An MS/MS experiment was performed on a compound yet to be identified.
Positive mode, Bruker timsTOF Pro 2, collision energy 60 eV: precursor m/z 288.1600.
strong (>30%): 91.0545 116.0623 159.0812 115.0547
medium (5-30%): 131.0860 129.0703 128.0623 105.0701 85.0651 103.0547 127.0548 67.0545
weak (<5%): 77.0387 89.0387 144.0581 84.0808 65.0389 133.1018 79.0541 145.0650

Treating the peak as [M+H]+ leaves a neutral of 288.1600 - 1.0073 = 287.1527 Da.
Candidates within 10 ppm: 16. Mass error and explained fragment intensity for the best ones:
C17H21NO3 +2.0 ppm, 99%
C11H22N5O2P +5.6 ppm, 59%
C15H18FN5 -6.6 ppm, 80%
C10H18FN7O2 +7.4 ppm, 79%
m/z 159.0812 cannot arise from C15H18FN5, but from C17H21NO3 it is readily C11H11O+.
Record: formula C17H21NO3; mass accuracy +2.0 ppm; RDBE 8; chosen by fragment support.
Reading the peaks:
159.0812 C11H11O+, loss of C6H11NO2
131.0860 C10H11+, loss of C7H11NO3
129.0703 C10H9+, loss of C7H13NO3
128.0623 C10H8+, loss of C7H14NO3
116.0623 C9H8+, loss of C8H14NO3
115.0547 C9H7+, loss of C8H15NO3
105.0701 C8H9+, loss of C9H13NO3
103.0547 C8H7+, loss of C9H15NO3
85.0651 C5H9O+, loss of C12H13NO2
Suggested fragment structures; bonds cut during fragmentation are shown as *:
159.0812 *Cc1coc2c(C)c(C)ccc12
85.0651 *CC1CCCO1
Confirmed: Cc1ccc2c(CC(=O)NCC3CCCO3)coc2c1C (C17H21NO3).
